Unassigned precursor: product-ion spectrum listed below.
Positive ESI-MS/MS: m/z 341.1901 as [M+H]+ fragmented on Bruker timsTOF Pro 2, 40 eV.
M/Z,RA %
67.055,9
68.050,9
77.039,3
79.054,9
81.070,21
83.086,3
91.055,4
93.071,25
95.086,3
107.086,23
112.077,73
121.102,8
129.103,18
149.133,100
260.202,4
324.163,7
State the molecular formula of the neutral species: C17H28N2O3S. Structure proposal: NC(=O)CC1CCN(S(=O)(=O)CC2C3CC4CC(C3)CC2C4)C1.
